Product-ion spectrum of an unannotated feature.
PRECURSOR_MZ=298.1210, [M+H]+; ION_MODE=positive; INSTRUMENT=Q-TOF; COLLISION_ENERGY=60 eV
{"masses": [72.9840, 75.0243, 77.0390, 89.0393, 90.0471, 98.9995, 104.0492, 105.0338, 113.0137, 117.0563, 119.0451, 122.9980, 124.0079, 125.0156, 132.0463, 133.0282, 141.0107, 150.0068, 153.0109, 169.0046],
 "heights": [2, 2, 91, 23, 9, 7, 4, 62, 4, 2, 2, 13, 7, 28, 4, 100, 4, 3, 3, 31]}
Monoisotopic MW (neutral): 297.1132
Which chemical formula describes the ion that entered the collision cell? C15H21ClNO3+
Dominant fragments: 133.0282 C8H5O2+, 105.0338 C7H5O+, 77.0390 C6H5+
m/z 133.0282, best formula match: C8H5O2+
Single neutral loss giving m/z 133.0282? C7H16ClNO
What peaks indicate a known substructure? 125.0156 = chlorobenzyl; 105.0338 = benzoyl; 77.0390 = phenyl
Molecular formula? C15H20ClNO3
Unsaturation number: 6
What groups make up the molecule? ester, amide, benzene ring, aryl chloride
Tentative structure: CCOC(=O)c1cc(CNC(=O)C(C)(C)C)ccc1Cl
